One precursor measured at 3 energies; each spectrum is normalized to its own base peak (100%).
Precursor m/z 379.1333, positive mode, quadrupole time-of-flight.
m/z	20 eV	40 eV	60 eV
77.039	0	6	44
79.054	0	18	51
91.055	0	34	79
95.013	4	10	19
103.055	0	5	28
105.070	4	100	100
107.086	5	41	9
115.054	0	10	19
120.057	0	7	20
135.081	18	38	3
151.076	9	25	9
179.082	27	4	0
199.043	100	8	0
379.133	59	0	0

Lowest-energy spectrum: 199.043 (C9H11O3S+) on top. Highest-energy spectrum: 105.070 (C8H9+) on top.
Question: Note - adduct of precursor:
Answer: [M+H]+
Question: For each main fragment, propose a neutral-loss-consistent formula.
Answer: 199.043 C9H11O3S+, 179.082 C9H11N2O2+, 151.076 C9H11O2+, 135.081 C9H11O+, 120.057 C8H8O+, 115.054 C9H7+, 107.086 C8H11+, 105.070 C8H9+
Question: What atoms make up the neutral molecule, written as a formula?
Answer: C18H22N2O5S
Question: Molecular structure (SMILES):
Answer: COc1ccc(S(=O)(=O)N2CCN(C(=O)c3ccco3)CC2)c(C)c1C
Question: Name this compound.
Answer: 1-(furan-2-carbonyl)-4-(4-methoxy-2,3-dimethylbenzenesulfonyl)piperazine
